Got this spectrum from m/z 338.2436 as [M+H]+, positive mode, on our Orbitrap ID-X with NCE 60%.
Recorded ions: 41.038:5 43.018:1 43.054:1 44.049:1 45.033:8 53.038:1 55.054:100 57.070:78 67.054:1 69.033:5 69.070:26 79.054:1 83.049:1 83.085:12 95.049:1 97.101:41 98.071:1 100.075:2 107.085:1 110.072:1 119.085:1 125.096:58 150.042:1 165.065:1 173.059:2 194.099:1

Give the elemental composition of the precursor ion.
C18H32N3O3+
Can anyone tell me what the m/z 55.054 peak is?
C4H7+
Based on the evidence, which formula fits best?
C18H31N3O3
Structure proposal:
CC(C)COC(C)c1noc(CN(C)C(=O)C2C(C)(C)C2(C)C)n1
